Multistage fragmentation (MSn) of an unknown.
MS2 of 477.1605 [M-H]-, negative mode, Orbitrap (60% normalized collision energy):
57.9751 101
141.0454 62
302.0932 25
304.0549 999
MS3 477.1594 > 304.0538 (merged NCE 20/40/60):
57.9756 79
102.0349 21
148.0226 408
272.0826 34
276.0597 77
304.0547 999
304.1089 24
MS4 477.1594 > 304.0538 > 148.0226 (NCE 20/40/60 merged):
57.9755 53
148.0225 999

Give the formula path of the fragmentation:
C25H25N4O4S- -(C8H15NO3)-> C17H10N3OS-
Question: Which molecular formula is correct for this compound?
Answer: C25H26N4O4S
Question: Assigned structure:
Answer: COc1ccc(C)cc1-n1c(SCC(=O)NCC2CCCO2)nc2c([nH]c3ccccc32)c1=O
